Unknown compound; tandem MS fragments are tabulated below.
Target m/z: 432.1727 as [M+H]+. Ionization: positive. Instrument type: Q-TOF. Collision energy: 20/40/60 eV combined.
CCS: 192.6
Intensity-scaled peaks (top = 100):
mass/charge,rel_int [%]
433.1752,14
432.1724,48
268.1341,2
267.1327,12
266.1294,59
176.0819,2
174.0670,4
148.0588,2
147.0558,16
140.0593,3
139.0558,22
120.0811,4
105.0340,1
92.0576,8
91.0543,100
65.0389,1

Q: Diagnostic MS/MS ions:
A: 91.0543 = benzyl/tropylium
Q: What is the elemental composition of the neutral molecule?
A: C25H22FN3O3
Q: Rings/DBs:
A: 16
Q: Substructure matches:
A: amide; methoxy; benzene ring; pyrimidine; aryl fluoride
Q: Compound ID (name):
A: N-benzyl-2-(3-fluoro-4-methoxyphenyl)-N-[(4-oxo-3,4-dihydroquinazolin-2-yl)methyl]acetamide
Q: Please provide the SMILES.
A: COc1ccc(CC(=O)N(Cc2ccccc2)Cc2nc3ccccc3c(=O)[nH]2)cc1F
